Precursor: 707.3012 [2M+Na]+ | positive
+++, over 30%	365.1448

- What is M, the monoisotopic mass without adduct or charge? 342.1555
- Elemental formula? C17H21F3N2O2
- Instrument: Bruker timsTOF Pro 2
- Which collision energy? stepped 20/40/60 eV
- Collision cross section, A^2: 250.7
